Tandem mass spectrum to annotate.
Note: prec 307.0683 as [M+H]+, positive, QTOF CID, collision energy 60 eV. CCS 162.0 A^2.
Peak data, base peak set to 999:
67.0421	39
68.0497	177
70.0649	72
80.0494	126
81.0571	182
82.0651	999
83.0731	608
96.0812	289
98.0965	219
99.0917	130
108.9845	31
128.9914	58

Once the [M+H]+ adduct is accounted for, M = 307.0683 - 1.0073 = 306.0610 Da.
Of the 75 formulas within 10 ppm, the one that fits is C12H16ClFN2O2S (+1.7 ppm, RDBE 5).
Candidate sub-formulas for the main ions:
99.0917 C5H11N2+, loss of C7H6ClFO2S
98.0965 C6H12N+, loss of C6H5ClFNO2S
96.0812 C6H10N+, loss of C6H7ClFNO2S
83.0731 C5H9N+, loss of C7H8ClFNO2S
82.0651 C5H8N+, loss of C7H9ClFNO2S
81.0571 C5H7N+, loss of C7H10ClFNO2S
80.0494 C5H6N+, loss of C7H11ClFNO2S
70.0649 C4H8N+, loss of C8H9ClFNO2S; pyrrolinium (proline/pyrrolidine immonium)
68.0497 C4H6N+, loss of C8H11ClFNO2S
Fragment-to-structure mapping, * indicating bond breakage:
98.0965 *C1CN(C)CC1C
96.0812 *C1CN(C)CC1C
70.0649 *C(C)CN(*)C
68.0497 *C(C)CN(*)C
Match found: C12H16ClFN2O2S / CC1CN(C)CC1NS(=O)(=O)c1cc(F)ccc1Cl
